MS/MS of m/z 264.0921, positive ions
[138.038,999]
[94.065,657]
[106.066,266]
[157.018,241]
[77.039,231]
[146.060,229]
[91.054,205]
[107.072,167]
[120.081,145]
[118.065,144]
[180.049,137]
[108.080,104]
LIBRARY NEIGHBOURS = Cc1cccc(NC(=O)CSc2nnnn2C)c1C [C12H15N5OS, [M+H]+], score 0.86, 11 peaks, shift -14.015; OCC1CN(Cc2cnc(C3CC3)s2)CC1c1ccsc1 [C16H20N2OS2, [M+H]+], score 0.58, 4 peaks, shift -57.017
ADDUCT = [M+H]+
CANDIDATE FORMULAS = C12H19Cl2NO (+1.7 ppm), C11H13N5OS (+2.8 ppm), C13H11F2N3O (-8.3 ppm), C8H17N5OS2 (-10.0 ppm); 21 CHNOPSFCl formulas within 10 ppm
FORMULA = C11H13N5OS
DIAGNOSTIC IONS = 77.039 = phenyl
RDBE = 8
SMILES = Cc1ccccc1NC(=O)CSc1nnnn1C
INSTRUMENT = Bruker timsTOF Pro 2
COLLISION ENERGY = stepped 20/40/60 eV
CCS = 155.7
